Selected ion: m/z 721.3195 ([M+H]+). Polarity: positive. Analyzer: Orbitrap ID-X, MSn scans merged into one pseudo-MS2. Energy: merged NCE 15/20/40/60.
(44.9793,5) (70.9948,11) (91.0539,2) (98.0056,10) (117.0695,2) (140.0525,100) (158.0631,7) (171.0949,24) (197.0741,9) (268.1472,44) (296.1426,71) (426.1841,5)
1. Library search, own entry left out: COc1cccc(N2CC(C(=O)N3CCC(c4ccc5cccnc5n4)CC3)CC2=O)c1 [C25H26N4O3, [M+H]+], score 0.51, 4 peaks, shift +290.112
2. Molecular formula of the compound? C37H48N6O5S2
3. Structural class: Organic acids and derivatives > Carboxylic acids and derivatives > Amino acids, peptides, and analogues
4. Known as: ritonavir
5. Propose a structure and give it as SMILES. CC(C)c1nc(CN(C)C(=O)NC(C(=O)NC(Cc2ccccc2)CC(O)C(Cc2ccccc2)NC(=O)OCc2cncs2)C(C)C)cs1
